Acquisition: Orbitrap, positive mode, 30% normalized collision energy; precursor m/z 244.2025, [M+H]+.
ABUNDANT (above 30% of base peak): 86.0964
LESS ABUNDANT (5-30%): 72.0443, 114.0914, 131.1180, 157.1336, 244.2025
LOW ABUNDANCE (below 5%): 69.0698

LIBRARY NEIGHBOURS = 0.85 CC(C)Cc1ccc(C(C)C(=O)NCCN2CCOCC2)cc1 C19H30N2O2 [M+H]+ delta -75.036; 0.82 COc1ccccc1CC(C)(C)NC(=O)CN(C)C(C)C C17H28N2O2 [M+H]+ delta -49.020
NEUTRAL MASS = 243.1947
FORMULA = C12H25N3O2
FRAGMENTS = 157.1336 C8H17N2O+; 131.1180 C6H15N2O+; 114.0914 C6H12NO+; 86.0964 C5H12N+; 72.0443 C3H6NO+
NAME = (2S,3S)-2-Amino-3-methyl-N-(2-morpholinoethyl)pentanamide
SMILES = CCC(C)C(N)C(=O)NCCN1CCOCC1
